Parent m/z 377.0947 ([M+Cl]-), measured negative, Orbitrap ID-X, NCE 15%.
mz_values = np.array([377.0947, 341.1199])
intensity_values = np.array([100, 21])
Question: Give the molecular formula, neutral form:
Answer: C16H18N6OS
Question: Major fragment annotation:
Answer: 341.1199 C16H17N6OS-
Question: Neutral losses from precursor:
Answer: ClH (hydrogen chloride) to 341.1199
Question: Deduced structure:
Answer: Cc1cc(C)n(-c2ccc(NCCNC(=O)c3cccs3)nn2)n1
